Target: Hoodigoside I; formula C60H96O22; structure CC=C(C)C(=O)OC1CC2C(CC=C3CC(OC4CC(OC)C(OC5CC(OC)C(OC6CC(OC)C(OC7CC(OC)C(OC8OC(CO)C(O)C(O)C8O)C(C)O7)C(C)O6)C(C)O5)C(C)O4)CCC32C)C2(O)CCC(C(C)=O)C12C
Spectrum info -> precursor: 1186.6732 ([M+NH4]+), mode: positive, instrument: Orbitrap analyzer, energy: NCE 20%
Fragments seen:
(97.0645, 100);
(113.0595, 82);
(145.0858, 72);
(225.1124, 56);
(95.0489, 46);
(313.2168, 32);
(295.2059, 29);
(275.1131, 20);
(207.1013, 8);
(161.0804, 8);
(239.1277, 8);
(181.0860, 7);
(162.1128, 7)
